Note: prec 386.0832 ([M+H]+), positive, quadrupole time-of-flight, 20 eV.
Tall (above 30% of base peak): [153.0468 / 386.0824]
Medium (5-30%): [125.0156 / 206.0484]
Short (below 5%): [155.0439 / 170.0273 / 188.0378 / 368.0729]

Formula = C17H20ClNO5S
Rdbe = 8
Name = 2-[2-(2-chlorophenyl)-2-methylpropanoyl]-5,5-dioxo-5lambda6-thia-2-azaspiro[3.4]octane-8-carboxylic acid
Smiles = CC(C)(C(=O)N1CC2(C1)C(C(=O)O)CCS2(=O)=O)c1ccccc1Cl
